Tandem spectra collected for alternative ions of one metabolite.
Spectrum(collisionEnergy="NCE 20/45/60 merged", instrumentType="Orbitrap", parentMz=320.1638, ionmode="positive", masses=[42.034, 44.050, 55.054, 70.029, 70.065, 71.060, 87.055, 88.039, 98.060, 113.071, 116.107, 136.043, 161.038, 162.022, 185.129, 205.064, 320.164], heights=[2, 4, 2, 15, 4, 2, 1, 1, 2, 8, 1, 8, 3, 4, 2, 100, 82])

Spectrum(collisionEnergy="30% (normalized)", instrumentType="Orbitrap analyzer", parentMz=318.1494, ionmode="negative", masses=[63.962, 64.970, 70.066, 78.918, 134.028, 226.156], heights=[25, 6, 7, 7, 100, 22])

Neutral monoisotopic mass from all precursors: 319.1565 from 320.1638 as [M+H]+; 319.1567 from 318.1494 as [M-H]-.
FORMULA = C13H25N3O4S
FRAGMENTS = from the [M-H]- precursor, 226.156 C11H20N3O2-; 134.028 C4H8NO2S-; 70.066 C4H8N-; 64.970 HO2S-; 63.962 O2S-
SMILES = C1OCCN(CCNC(=O)N2CCS(=O)(=O)CC2)C1(C)C
